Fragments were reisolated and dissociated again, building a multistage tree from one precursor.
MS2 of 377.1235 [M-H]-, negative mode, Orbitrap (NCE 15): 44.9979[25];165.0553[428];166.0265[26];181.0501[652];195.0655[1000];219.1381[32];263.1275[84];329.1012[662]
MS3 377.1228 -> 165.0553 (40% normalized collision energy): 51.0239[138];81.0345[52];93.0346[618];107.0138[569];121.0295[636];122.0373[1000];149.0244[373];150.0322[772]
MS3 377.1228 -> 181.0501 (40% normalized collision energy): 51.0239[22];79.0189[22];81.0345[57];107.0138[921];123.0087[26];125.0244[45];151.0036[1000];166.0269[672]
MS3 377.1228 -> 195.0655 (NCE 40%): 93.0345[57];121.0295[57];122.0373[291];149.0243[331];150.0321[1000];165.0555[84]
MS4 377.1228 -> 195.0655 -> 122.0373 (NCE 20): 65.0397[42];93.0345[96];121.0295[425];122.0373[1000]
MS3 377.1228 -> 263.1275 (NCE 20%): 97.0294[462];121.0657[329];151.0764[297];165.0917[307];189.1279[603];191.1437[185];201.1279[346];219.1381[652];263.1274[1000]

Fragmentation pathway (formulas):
C19H21O8- -(C10H12O5)-> C9H9O3-
C19H21O8- -(C10H12O4)-> C9H9O4-
C19H21O8- -(C9H10O4)-> C10H11O4- -(C3H5O2)-> C7H6O2-
C19H21O8- -(C4H2O4)-> C15H19O4-
Formula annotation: C19H22O8
Resolved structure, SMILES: COC(=O)c1ccc(OC(CO)C(O)c2ccc(O)c(OC)c2)c(OC)c1
